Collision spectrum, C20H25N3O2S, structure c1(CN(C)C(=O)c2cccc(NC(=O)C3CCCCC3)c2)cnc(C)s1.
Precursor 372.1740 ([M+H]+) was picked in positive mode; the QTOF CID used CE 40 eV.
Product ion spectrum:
Intense [>30%] | 112.0221 230.1181
Moderate [5-30%] | 120.0451
Faint [<5%] | 70.9958 83.0862 106.0658 151.0872 202.1233 261.1606
CCS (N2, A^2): 189.3
